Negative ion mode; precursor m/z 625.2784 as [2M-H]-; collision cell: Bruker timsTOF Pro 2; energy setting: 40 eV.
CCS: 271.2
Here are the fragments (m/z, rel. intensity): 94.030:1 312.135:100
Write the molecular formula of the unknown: C17H19N3O3
Which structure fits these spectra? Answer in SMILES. c1cc(C(=O)N(CC)CC)ccc1NC(=O)c1ccc(=O)[nH]c1
